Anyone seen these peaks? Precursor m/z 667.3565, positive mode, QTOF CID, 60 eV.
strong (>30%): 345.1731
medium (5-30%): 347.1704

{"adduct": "[2M+Na]+", "formula": "C16H26N4OS", "fragments": "345.1731 C16H26N4NaOS+"}
